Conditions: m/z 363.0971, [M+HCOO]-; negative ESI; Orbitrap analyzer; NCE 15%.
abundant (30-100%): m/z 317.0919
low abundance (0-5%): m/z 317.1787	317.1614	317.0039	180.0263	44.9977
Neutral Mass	318.0991
Formula	C14H14F4N2O2
Rdbe	7
Smiles	O=C1CCCC(C(=O)NCc2ccc(F)cc2C(F)(F)F)N1
